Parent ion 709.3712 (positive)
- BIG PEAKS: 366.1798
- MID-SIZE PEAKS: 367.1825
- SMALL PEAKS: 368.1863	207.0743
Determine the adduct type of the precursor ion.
[2M+Na]+
Formula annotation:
C19H25N3O3
Assign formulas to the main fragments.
366.1798 C19H25N3NaO3+
Number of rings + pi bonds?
9
Deduced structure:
C#CCN(Cc1ccc(C)cc1)C(=O)NCCC(=O)N1CCOCC1
MS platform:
Bruker timsTOF Pro 2
CE:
40 eV
Collision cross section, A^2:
268.4
